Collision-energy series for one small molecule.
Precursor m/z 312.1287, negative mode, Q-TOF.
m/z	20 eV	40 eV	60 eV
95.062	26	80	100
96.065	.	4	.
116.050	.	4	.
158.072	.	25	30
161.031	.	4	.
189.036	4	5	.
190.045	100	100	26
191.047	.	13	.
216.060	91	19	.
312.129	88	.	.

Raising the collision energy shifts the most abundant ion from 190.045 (C9H8N3S-) to 95.062 (C5H7N2-).
1. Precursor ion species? [M-H]-
2. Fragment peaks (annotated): 216.060 C11H10N3S-; 190.045 C9H8N3S-; 158.072 C9H8N3-; 95.062 C5H7N2-
3. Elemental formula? C16H19N5S
4. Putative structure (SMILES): Cc1ccc(-c2nnc(SCCn3nc(C)cc3C)[nH]2)cc1
